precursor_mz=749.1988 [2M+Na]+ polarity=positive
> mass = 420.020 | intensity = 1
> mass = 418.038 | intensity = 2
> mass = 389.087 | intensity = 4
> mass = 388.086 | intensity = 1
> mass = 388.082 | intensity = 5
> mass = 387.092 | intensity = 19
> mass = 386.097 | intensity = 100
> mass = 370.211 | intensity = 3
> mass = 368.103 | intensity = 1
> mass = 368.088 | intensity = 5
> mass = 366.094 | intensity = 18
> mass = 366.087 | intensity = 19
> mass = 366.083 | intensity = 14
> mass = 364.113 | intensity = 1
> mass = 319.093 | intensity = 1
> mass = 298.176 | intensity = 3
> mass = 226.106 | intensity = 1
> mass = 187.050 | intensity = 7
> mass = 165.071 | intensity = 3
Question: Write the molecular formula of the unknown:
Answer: C14H19F2N3O4S
Question: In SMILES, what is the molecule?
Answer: CNS(=O)(=O)C1CCN(C(=O)NCc2ccc(OC(F)F)cc2)C1
Question: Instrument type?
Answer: Bruker timsTOF Pro 2
Question: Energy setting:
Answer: 60 eV
Question: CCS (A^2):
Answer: 243.7
